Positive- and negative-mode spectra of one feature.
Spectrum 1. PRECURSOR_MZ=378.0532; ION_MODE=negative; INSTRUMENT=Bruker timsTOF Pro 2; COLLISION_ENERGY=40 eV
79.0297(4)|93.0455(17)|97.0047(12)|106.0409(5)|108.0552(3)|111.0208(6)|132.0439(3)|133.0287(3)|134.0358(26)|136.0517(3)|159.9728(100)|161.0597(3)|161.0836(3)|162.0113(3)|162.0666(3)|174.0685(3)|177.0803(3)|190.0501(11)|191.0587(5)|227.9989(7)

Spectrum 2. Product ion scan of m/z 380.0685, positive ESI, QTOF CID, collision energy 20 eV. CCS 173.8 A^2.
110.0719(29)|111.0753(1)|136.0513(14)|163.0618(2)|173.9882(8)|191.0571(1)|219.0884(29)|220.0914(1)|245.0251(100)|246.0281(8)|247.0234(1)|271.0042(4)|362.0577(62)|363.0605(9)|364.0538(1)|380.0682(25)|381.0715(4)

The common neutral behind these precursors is 379.0605 from 378.0532 as [M-H]-; 379.0612 from 380.0685 as [M+H]+.
{"formula": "C16H15Cl2N5O2", "fragments": "from the [M+H]+ precursor, 362.0577 C16H14Cl2N5O+; 245.0251 C10H11Cl2N2O+; 219.0884 C10H11N4O2+; 136.0513 C6H6N3O+; 110.0719 C5H8N3+", "smiles": "n1ccc(CNC(=O)NC2CCN(c3ccc(Cl)cc3Cl)C2=O)nc1"}
